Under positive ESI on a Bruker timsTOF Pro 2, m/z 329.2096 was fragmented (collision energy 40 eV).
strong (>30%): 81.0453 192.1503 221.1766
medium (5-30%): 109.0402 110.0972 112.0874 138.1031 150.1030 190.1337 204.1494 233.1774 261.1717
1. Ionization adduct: [M+H]+
2. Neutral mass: 328.2012
3. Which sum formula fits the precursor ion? C17H25N6O+
4. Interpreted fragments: 233.1774 C13H21N4+, 221.1766 C12H21N4+, 192.1503 C11H18N3+, 112.0874 C5H10N3+, 81.0453 C4H5N2+
5. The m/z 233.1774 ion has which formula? C13H21N4+
6. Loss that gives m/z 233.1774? C4H4N2O
7. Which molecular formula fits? C17H24N6O
8. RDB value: 9
9. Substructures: amide; pyrrolidine; pyrazole
10. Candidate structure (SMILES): CC(C)c1n[nH]c(C2CN(C(=O)Cn3cccn3)CC2C2CC2)n1
